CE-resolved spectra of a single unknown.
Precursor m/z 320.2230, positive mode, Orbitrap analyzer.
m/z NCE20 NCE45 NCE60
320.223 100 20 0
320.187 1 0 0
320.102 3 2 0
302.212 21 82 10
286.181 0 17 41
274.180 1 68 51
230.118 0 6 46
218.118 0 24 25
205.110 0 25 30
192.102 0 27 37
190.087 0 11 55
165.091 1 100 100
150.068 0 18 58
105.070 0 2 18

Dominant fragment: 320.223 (C19H30NO3+) at low energy, 165.091 (C10H13O2+) at high energy.
Adduct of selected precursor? [M+H]+
Fragment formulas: 302.212 C19H28NO2+, 286.181 C18H24NO2+, 274.180 C17H24NO2+, 230.118 C14H16NO2+, 218.118 C13H16NO2+, 205.110 C12H15NO2+, 192.102 C11H14NO2+, 190.087 C11H12NO2+
Give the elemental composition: C19H29NO3
Can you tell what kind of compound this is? Organoheterocyclic compounds > Tetrahydroisoquinolines
Propose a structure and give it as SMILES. COc1cc2c(cc1OC)C1CC(O)C(CC(C)C)CN1CC2
